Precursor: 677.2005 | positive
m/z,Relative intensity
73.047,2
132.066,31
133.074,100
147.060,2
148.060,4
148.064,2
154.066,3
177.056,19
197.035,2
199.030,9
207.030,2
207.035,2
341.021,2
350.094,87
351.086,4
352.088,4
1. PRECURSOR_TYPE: [2M+Na]+
2. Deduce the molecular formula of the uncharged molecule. C14H18FN3O3S
3. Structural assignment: N(C)(c1ccc(F)cc1OC)S(=O)(=O)c1cn(C(C)C)cn1
4. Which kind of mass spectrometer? Bruker timsTOF Pro 2
5. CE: 60 eV
6. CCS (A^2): 240.6
